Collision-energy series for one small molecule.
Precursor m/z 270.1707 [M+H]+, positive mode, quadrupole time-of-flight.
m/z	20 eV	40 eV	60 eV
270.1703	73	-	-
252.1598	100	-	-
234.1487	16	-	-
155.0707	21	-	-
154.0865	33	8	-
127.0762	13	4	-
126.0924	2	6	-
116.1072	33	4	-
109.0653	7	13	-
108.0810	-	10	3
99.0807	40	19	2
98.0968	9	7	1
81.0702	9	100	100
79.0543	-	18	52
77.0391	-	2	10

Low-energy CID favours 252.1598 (C14H22NO3+), whereas high-energy CID favours 81.0702 (C6H9+).
FRAGMENTS: 252.1598 C14H22NO3+, 234.1487 C14H20NO2+, 155.0707 C8H11O3+, 154.0865 C8H12NO2+, 127.0762 C7H11O2+, 116.1072 C6H14NO+, 109.0653 C7H9O+, 108.0810 C7H10N+
FORMULA: C14H23NO4
SMILES: CC1(CNC(=O)C2CCCC(C(=O)O)C2)CCCO1
